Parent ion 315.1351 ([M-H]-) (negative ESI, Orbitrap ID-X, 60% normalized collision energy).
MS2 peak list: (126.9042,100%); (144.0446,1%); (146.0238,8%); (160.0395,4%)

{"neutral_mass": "316.1423", "candidate_formulas": "C17H20N2O4 (+0.2 ppm), C14H24ClF3O2 (+2.2 ppm), C12H21ClN6O2 (+2.9 ppm); 22 CHNOPSFCl formulas within 5 ppm", "formula": "C17H20N2O4"}
